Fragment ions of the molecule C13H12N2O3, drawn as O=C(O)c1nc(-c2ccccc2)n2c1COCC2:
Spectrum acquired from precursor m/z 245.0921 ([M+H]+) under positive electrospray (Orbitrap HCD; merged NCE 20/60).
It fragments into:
**+ (up to 5%)** 96.044,115.054,142.065
**++ (5 to 30%)** 68.049,104.049,116.049,128.049,155.060 [C10H7N2+],169.076 [C11H9N2+],171.055 [C10H7N2O+]
**+++ (over 30%)** 245.092 [C13H13N2O3+]
